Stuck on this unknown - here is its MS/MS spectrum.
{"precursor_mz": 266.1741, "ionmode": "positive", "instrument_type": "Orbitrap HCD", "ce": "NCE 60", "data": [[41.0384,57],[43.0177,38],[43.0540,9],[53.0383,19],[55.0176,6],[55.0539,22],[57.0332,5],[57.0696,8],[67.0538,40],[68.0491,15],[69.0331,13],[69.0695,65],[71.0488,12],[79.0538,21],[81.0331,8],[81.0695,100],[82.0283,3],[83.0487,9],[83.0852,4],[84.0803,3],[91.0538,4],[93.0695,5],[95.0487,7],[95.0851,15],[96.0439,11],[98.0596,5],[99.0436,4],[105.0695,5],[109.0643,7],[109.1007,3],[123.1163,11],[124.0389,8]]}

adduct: [M+H]+
formula: C15H23NO3
smiles: CC(C)=CC1C(C(=O)NC2CC(C(=O)O)C2)C1(C)C
